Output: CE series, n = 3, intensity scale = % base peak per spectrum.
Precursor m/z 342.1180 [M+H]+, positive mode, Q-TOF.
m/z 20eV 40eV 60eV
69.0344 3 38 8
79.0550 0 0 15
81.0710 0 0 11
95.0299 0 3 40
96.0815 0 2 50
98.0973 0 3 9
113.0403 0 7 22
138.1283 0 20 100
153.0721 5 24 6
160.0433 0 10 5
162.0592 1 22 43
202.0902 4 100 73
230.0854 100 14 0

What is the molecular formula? C16H20FNO4S
Compound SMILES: CC(C)(Oc1ccc(F)cc1)C(=O)N1CC2CS(=O)(=O)CC2C1
